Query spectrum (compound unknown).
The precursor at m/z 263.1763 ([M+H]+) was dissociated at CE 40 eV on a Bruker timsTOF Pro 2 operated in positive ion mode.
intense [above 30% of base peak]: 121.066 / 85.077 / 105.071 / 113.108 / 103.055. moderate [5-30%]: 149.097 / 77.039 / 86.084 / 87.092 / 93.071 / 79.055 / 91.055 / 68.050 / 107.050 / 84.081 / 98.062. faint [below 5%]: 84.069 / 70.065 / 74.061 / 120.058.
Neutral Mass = 262.1681
Fragments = 149.097 C10H13O+, 121.066 C8H9O+, 113.108 C6H13N2+, 105.071 C8H9+, 103.055 C8H7+, 86.084 C4H10N2+, 85.077 C4H9N2+, 77.039 C6H5+
Formula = C15H22N2O2
Smiles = CCc1ccccc1OC(C)C(=O)N1CCNCC1
